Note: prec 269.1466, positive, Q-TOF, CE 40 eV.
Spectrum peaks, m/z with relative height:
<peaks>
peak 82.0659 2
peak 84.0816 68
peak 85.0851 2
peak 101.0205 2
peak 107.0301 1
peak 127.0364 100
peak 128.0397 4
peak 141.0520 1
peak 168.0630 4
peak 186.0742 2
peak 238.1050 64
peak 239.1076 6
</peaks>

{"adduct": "[M+H]+", "formula": "C14H18F2N2O", "smiles": "CNCC1CCCN1C(=O)Cc1cc(F)ccc1F"}
